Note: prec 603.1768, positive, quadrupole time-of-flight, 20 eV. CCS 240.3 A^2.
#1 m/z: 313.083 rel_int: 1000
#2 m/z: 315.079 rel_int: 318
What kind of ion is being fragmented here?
[2M+Na]+
What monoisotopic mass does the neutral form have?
290.0934
Predicted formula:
C14H15ClN4O
